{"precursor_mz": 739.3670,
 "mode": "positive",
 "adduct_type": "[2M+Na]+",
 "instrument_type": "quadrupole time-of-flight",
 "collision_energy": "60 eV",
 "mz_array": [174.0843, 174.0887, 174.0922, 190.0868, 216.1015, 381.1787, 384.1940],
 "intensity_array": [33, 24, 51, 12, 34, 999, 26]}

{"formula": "C20H26N2O4", "fragments": "381.1787 C20H26N2NaO4+, 216.1015 C13H14NO2+, 174.0922 C11H12NO+", "smiles": "CC(=O)N1CCc2ccccc2C1CC(=O)N1CC(C(=O)O)CC1(C)C"}
